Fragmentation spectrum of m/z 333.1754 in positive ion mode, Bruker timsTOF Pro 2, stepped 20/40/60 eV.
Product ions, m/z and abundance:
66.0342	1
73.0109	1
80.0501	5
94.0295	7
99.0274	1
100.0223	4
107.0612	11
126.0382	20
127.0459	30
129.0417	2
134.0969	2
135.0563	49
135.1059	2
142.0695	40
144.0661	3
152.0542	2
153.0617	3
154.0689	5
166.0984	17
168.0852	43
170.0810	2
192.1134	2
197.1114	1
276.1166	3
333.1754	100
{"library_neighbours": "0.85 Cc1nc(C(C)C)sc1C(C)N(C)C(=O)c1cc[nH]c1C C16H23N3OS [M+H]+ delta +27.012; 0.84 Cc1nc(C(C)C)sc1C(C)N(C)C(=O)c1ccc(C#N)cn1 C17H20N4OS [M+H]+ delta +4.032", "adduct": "[M+H]+", "formula": "C17H24N4OS", "groups": "amide, thiazole, pyrimidine", "smiles": "Cc1ncc(C(=O)N(C)C(C)c2sc(C(C)C)nc2C)c(C)n1"}
